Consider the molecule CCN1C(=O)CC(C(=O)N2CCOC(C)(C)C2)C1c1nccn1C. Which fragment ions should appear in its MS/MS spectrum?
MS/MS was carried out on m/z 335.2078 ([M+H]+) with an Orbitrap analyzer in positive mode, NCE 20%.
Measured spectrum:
strong (>30%): 335.2074 [C17H27N4O3+]
medium (5-30%): 138.1025 [C7H12N3+] 142.0861 [C7H12NO2+] 220.1081 [C11H14N3O2+] 253.1545 [C13H21N2O3+] 290.1498 [C15H20N3O3+]
weak (<5%): 83.0602 [C4H7N2+] 121.0761 [C7H9N2+] 176.1182 [C10H14N3+] 208.1441 [C11H18N3O+]
